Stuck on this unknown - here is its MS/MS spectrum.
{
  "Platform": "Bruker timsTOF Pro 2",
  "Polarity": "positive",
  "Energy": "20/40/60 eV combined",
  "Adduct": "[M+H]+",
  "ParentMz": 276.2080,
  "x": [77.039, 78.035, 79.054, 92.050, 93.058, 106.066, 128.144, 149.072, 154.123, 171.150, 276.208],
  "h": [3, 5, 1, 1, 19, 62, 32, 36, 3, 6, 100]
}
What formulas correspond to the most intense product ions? 171.150 C9H19N2O+, 149.072 C8H9N2O+, 128.144 C8H18N+, 106.066 C7H8N+, 93.058 C6H7N+. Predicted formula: C16H25N3O. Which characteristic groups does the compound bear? urea, pyridine. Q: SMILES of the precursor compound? CC1CCN(C(=O)NCCc2cccnc2)CC(C)C1. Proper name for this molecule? 3,5-dimethyl-N-[2-(pyridin-3-yl)ethyl]azepane-1-carboxamide.
